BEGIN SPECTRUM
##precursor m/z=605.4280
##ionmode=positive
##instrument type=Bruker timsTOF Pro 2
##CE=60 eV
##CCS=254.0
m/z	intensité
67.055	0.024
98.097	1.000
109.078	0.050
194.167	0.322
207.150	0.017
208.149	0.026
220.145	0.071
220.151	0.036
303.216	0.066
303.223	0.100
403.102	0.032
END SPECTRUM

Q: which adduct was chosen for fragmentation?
[2M+H]+
Identify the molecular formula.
C17H26N4O
Assign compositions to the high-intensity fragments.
303.216 C17H27N4O+, 220.145 C12H18N3O+, 194.167 C11H20N3+, 98.097 C6H12N+
What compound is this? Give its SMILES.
Cc1n[nH]c(C)c1C1CCCCCN1C(=O)NC1CC=CC1
Structure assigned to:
N-(cyclopent-3-en-1-yl)-2-(3,5-dimethyl-1H-pyrazol-4-yl)azepane-1-carboxamide
